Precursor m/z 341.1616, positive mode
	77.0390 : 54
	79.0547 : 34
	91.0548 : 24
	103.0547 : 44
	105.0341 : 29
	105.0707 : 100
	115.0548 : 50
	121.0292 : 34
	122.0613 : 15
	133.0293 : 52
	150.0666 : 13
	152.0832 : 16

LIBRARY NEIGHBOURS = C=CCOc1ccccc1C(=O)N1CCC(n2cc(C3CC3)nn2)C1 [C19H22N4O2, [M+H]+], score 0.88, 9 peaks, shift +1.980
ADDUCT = [M+H]+
FORMULA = C18H20N4O3
PRECURSOR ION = C18H21N4O3+
GROUPS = amide, benzene ring, pyrrolidine, pyrimidine
SMILES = C=CCOc1ccccc1C(=O)N1CCC(c2cc(O)nc(N)n2)C1
INSTRUMENT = Bruker timsTOF Pro 2
COLLISION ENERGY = 60 eV
CCS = 174.1
